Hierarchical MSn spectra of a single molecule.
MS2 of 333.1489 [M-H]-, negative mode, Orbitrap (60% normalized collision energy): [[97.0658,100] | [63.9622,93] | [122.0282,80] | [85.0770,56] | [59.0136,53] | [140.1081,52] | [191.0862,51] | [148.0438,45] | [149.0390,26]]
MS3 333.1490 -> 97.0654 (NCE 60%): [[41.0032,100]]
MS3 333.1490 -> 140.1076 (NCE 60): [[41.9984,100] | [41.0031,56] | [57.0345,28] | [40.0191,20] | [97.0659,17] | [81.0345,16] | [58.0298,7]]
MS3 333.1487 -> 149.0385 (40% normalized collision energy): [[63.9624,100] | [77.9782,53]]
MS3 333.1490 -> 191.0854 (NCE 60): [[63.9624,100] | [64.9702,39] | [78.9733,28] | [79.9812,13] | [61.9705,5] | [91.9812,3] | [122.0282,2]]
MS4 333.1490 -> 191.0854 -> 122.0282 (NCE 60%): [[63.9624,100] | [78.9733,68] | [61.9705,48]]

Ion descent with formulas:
C14H25N2O5S- -(C8H16N2O4S)-> C6H9O-
C14H25N2O5S- -(C6H11NO4S)-> C8H14NO-
C14H25N2O5S- -(C10H16O3)-> C4H9N2O2S-
C14H25N2O5S- -(C7H10O3)-> C7H15N2O2S- -(C4H7N)-> C3H8NO2S-
- Deduce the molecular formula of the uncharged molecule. C14H26N2O5S
- Candidate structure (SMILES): CCCS(=O)(=O)N1CCN(C(=O)CC(C)(C)CC(=O)O)CC1
